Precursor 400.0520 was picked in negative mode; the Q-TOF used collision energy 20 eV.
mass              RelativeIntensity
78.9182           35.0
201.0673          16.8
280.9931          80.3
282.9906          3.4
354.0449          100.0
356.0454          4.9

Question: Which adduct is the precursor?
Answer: [M+HCOO]-
Question: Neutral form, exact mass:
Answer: 355.0532
Question: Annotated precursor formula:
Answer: C15H19BrN3O5-
Question: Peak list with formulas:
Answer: 354.0449 C14H17BrN3O3-, 280.9931 C11H10BrN2O2-, 201.0673 C11H9N2O2-, 78.9182 Br-
Question: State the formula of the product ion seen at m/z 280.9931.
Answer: C11H10BrN2O2-
Question: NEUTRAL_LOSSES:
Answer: CH2O2 (formic acid from the adduct) to 354.0449
Question: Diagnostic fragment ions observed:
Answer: 78.9182 = bromide
Question: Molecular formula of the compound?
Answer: C14H18BrN3O3
Question: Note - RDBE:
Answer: 7
Question: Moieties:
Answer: amide, alcohol, pyridine, piperidine, aryl bromide
Question: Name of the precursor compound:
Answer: 2-[1-(3-bromopyridine-4-carbonyl)-3-hydroxypiperidin-3-yl]-N-methylacetamide
Question: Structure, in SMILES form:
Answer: CNC(=O)CC1(O)CCCN(C(=O)c2ccncc2Br)C1
